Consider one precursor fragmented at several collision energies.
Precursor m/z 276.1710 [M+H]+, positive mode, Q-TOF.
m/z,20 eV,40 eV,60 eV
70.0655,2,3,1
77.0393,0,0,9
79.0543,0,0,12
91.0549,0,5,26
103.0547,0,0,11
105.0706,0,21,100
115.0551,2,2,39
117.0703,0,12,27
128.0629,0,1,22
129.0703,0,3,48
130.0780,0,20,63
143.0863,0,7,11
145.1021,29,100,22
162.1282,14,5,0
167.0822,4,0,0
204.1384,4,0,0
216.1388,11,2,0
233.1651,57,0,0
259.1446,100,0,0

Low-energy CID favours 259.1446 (C15H19N2O2+), whereas high-energy CID favours 105.0706 (C8H9+).
1. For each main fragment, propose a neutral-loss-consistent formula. 259.1446 C15H19N2O2+; 233.1651 C14H21N2O+; 216.1388 C14H18NO+; 162.1282 C11H16N+; 145.1021 C11H13+; 143.0863 C11H11+; 130.0780 C10H10+; 129.0703 C10H9+
2. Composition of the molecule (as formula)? C15H21N3O2
3. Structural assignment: Cc1cccc(C2CCCN2C(=O)CCNC(N)=O)c1
